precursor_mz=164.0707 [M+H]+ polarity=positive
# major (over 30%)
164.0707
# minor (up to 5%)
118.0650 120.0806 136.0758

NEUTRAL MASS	163.0633
FORMULA	C9H9NO2
PRECURSOR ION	C9H10NO2+
NAME	5-cyclopropylnicotinic acid
SMILES	C1(c2cncc(C(=O)O)c2)CC1
INSTRUMENT	Orbitrap ID-X
COLLISION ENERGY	20% (normalized)
